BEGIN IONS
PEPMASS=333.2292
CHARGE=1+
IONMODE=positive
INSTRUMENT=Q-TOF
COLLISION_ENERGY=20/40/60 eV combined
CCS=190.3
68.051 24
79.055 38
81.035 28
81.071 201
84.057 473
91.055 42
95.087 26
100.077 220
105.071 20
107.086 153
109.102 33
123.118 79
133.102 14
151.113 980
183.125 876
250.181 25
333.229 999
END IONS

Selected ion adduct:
[M+H]+
Neutral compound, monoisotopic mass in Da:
332.2212
Parent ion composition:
C18H29N4O2+
List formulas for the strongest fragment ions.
183.125 C8H15N4O+, 151.113 C10H15O+, 84.057 C3H6N3+
Can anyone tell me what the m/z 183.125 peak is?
C8H15N4O+
Which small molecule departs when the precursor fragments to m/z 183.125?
C10H14O
What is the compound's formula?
C18H28N4O2
Note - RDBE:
7
functional_groups:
amide, methoxy, pyrrolidine
What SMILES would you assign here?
COC1CC(c2nncn2C)N(C(=O)C=C2CCC(C)(C)CC2)C1
